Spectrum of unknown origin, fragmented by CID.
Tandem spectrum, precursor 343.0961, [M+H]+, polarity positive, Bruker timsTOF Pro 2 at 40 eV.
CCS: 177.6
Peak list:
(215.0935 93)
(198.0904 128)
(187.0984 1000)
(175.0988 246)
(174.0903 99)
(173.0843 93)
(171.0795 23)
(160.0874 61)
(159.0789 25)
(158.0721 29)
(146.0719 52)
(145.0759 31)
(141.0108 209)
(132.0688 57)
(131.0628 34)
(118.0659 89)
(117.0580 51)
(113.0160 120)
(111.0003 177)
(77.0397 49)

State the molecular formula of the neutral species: C17H15ClN4O2. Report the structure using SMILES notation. Cn1cnnc1-c1ccccc1NC(=O)COc1ccc(Cl)cc1.
